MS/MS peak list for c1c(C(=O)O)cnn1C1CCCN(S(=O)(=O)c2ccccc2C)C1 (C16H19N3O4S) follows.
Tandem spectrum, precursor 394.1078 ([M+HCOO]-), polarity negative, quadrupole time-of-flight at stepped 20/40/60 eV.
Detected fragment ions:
67.031=28, 91.055=27, 155.017=169, 170.026=54, 214.064=21, 304.112=224, 348.102=999
Ion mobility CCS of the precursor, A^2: 184.1
